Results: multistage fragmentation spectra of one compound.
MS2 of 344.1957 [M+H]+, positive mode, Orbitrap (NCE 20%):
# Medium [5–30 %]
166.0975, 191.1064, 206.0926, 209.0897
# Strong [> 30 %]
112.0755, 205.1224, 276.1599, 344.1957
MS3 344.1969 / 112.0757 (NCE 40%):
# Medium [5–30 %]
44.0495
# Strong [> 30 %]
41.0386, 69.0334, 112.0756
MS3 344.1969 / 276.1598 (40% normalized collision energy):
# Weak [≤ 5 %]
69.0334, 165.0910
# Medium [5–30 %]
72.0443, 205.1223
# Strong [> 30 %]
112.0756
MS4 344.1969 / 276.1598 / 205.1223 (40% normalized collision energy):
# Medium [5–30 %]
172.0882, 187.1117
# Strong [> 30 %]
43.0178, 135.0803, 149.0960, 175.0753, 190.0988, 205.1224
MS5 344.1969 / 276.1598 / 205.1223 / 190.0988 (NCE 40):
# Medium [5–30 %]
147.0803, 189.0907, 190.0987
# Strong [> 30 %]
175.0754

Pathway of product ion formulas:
C19H26N3O3+, minus C13H16N2O2 gives C6H10NO+
C19H26N3O3+, minus C3H4N2 gives C16H22NO3+, minus C3H5NO gives C13H17O2+, minus CH3 gives C12H14O2+
FORMULA	C19H25N3O3
SMILES	Cc1c(C)c2c(c(C)c1O)CCC(C)(C(=O)NCCn1cccn1)O2
